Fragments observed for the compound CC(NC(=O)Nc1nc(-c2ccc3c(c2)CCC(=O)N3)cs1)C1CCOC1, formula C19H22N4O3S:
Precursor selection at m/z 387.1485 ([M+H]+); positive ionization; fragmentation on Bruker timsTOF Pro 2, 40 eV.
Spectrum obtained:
strong (>30%): 246.070 272.049
medium (5-30%): 204.053 248.067
weak (<5%): 116.108 187.087 219.060 230.040 274.048
